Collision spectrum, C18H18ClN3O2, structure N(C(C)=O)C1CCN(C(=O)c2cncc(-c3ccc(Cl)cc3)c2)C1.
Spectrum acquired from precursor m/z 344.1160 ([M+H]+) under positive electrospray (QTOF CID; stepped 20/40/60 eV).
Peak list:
  188.0269 / 1.000 [C11H7ClN+]
  344.1165 / 0.797 [C18H19ClN3O2+]
  216.0219 / 0.525 [C12H7ClNO+]
  153.0580 / 0.468 [C11H7N+]
  152.0502 / 0.230 [C11H6N+]
  161.0159 / 0.178
  70.0653 / 0.122 [C4H8N+]
  302.1059 / 0.109 [C16H17ClN3O+]
  126.0470 / 0.107
  162.0133 / 0.083
  303.0987 / 0.049
  111.0920 / 0.039 [C6H11N2+]
  125.0390 / 0.035
  155.0721 / 0.026 [C11H9N+]
  285.0793 / 0.026 [C16H14ClN2O+]
